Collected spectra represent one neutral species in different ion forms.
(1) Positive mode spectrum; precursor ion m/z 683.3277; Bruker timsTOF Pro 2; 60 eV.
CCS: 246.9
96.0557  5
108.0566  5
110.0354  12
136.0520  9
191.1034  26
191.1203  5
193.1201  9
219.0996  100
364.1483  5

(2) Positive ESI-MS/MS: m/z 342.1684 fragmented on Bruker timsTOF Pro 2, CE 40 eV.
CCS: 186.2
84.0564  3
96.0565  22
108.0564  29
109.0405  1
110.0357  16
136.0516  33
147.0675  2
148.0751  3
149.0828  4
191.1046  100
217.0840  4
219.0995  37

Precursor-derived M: 341.1602 from 683.3277 as [2M+H]+, 341.1611 from 342.1684 as [M+H]+.
1. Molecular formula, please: C16H19N7O2
2. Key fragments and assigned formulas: from the [M+H]+ precursor, 219.0995 C9H11N6O+; 191.1046 C8H11N6+; 136.0516 C6H6N3O+; 108.0564 C5H6N3+; 96.0565 C4H6N3+
3. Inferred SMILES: COc1ccccc1NC(=O)c1c(C)n[nH]c1NCc1cnn(C)n1
